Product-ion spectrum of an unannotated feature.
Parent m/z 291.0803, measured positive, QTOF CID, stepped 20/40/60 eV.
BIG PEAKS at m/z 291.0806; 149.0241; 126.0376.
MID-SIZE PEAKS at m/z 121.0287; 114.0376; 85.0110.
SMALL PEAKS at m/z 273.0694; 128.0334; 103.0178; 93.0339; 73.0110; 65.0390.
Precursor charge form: [M+H]+
Anyone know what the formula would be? C14H14N2O3S
SMILES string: Cc1nc(C)c(CNC(=O)c2ccc(C(=O)O)cc2)s1
